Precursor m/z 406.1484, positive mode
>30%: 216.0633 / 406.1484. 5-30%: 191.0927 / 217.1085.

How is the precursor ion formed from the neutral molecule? [M+H]+
Mass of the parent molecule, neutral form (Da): 405.1413
Possible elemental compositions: C19H18F3N5O2 (-0.3 ppm), C17H29ClN3O2PS (+1.1 ppm), C18H25F2NO5S (-2.5 ppm); 66 CHNOPSFCl formulas within 5 ppm
Which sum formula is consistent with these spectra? C19H18F3N5O2
Structure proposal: Cc1cc(C)n(-c2ccc(=O)n(CCNC(=O)c3cccc(C(F)(F)F)c3)n2)n1
Instrument: Orbitrap ID-X
Collision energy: NCE 20%
